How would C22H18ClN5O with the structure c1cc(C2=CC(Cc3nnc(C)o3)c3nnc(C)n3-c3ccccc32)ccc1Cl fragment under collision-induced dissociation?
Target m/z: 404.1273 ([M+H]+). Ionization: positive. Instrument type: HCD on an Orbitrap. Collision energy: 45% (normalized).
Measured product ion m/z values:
74.0964|22, 100.0757|22, 171.0793|25, 194.9998|10, 213.0933|8, 306.0797|37, 307.0874|100, 320.0950|15
